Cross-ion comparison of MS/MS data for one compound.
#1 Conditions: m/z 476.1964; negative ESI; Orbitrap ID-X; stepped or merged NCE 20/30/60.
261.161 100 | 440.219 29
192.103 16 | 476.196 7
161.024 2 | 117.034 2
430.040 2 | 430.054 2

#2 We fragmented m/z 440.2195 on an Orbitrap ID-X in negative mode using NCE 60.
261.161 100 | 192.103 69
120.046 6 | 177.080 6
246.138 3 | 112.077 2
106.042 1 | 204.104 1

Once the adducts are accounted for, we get 441.2270 from 476.1964 as [M+Cl]-, 441.2268 from 440.2195 as [M-H]-.
{"formula": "C24H31N3O5", "fragments": "from the [M-H]- precursor, 261.161 C15H21N2O2-, 192.103 C11H14NO2-, 177.080 C10H11NO2-, 120.046 C7H6NO-", "smiles": "COc1cccc(CNC(=O)C2(C)CCCN(C(=O)Nc3cc(OC)cc(OC)c3)C2)c1", "name": "N1-(3,5-DIMETHOXYPHENYL)-N3-[(3-METHOXYPHENYL)METHYL]-3-METHYLPIPERIDINE-1,3-DICARBOXAMIDE"}
